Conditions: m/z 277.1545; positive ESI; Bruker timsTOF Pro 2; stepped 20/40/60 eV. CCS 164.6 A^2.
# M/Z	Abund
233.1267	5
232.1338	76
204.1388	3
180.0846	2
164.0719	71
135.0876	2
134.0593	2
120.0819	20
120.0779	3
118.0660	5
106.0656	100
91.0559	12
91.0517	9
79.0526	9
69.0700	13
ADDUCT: [M+H]+
PRECURSOR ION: C15H21N2O3+
FRAGMENTS: 232.1338 C14H18NO2+; 164.0719 C9H10NO2+; 120.0819 C8H10N+; 118.0660 C8H8N+; 106.0656 C7H8N+; 91.0559 C7H7+; 79.0526 C6H7+; 69.0700 C5H9+
FORMULA: C15H20N2O3
RDBE: 7
SMILES: NC(=O)C(NC(=O)COC1CCCC1)c1ccccc1
